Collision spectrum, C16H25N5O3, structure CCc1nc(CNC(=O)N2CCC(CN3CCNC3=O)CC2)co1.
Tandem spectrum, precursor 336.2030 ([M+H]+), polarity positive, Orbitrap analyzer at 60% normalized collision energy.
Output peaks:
54.0336	0.04
55.0540	0.04
56.0493	0.10
70.0285	0.03
82.0649	0.22
87.0550	0.06
98.0962	0.29
99.0550	1.00
110.0598	0.11
167.1180	0.07
184.1447	0.03
